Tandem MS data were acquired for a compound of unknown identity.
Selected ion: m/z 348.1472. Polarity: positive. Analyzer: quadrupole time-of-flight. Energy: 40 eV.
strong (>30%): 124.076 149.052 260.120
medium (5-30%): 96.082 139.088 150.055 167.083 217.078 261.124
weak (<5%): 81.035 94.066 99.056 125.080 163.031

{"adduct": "[M+H]+", "neutral_mass": "347.1394", "precursor_ion": "C16H19FN5O3+", "fragments": "260.120 C14H15FN3O+; 217.078 C12H10FN2O+; 163.031 C8H4FN2O+; 149.052 C8H6FN2+; 99.056 C4H7N2O+; 96.082 C6H10N+", "formula": "C16H18FN5O3", "rdbe": "10", "groups": "amide, tertiary amine, urea, benzene ring, piperidine, aryl fluoride", "smiles": "C1CCN(CC(=O)NC(N)=O)CC1c1nc(-c2ccc(F)cc2)no1", "name": "(2-{3-[3-(4-fluorophenyl)-1,2,4-oxadiazol-5-yl]piperidin-1-yl}acetyl)urea"}
